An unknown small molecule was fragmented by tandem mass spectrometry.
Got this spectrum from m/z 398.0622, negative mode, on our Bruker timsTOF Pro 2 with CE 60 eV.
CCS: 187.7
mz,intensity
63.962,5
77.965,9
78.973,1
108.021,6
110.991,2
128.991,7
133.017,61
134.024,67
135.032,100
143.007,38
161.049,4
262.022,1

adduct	[M-H]-
formula	C18H19ClFNO4S
groups	sulfonamide, benzene ring, aryl fluoride, aryl chloride
smiles	c1c(OCC)ccc2c1C(NS(=O)(=O)Cc1ccc(Cl)c(F)c1)CCO2
